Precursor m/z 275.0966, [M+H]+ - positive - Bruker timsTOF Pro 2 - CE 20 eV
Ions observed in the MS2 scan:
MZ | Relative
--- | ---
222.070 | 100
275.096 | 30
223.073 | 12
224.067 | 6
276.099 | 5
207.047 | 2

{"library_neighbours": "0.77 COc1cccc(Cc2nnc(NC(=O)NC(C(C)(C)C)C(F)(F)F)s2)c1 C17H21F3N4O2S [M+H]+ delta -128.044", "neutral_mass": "274.0888", "formula": "C13H14N4OS", "precursor_ion": "C13H15N4OS+", "fragments": "222.070 C10H12N3OS+", "smiles": "COc1ccccc1-c1nnc(SCCC#N)n1C", "name": "3-{[5-(2-methoxyphenyl)-4-methyl-4H-1,2,4-triazol-3-yl]sulfanyl}propanenitrile"}
